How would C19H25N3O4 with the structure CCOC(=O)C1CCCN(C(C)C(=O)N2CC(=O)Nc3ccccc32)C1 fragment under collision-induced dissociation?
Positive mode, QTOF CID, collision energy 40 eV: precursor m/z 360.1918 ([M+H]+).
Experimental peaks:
110.097: I = 6; 138.092: I = 4; 156.103: I = 42; 184.134: I = 100
Ion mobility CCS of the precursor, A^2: 187.7
